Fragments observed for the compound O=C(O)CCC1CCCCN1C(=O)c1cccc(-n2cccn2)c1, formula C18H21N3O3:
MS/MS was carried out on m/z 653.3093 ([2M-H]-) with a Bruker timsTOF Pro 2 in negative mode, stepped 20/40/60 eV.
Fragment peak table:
326.1507 ... 999 <C18H20N3O3->
282.1607 ... 240 <C17H20N3O->
143.0614 ... 116 <C9H7N2->
255.1497 ... 29
CCS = 243.8
